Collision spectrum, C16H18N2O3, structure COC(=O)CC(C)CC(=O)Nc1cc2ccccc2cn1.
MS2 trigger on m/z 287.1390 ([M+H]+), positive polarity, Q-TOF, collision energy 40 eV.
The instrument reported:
# m/z,int,Ion
69.0339,39,C4H5O+
73.0652,292,C4H9O+
83.0495,55,C5H7O+
101.0391,29,
115.0759,174,C6H11O2+
128.0499,1000,C9H6N+
145.0765,857,C9H9N2+
146.0601,29,
169.0766,39,C11H9N2+
171.0558,176,C10H7N2O+
195.0921,272,C13H11N2+
209.1075,79,C14H13N2+
213.1031,69,C13H13N2O+
227.1182,57,C14H15N2O+
237.1025,81,C15H13N2O+
255.1127,33,C15H15N2O2+
Ion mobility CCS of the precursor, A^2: 165.8
